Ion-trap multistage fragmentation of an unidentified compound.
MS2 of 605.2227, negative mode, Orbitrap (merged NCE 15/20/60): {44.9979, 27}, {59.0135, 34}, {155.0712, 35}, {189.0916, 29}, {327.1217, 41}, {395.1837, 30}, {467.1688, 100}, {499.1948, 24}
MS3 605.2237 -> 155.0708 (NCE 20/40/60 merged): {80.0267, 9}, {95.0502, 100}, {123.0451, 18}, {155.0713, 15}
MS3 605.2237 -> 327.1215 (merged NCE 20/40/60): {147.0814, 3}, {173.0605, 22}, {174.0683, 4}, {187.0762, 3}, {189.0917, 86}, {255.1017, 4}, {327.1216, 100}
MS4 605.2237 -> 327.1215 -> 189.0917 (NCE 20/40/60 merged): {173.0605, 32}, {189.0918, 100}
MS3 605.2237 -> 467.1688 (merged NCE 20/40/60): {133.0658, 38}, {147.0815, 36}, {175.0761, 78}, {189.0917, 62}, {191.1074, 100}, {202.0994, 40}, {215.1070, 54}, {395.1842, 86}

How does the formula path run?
C30H37O13- -(C22H26O10)-> C8H11O3-
C30H37O13- -(C11H18O8)-> C19H19O5- -(C7H6O3)-> C12H13O2-
C30H37O13- -(C4H10O5)-> C26H27O8-
Adduct: [M+HCOO]-
Formula: C29H36O11
Smiles: COC(=O)C(O)C1C(C)(C)C(OC(C)=O)C2(O)C(=O)C1(C)C1CCC3(C)C(c4ccoc4)OC(=O)CC3C13OC23
